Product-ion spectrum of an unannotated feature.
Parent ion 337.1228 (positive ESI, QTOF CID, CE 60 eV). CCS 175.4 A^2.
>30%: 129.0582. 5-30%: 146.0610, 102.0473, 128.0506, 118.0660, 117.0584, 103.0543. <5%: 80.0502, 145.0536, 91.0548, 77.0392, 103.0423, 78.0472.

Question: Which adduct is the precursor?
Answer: [M+H]+
Question: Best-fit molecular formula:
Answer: C16H20N2O4S
Question: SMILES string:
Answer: COCC1CC(OC)CN1S(=O)(=O)c1cccc2cnccc12
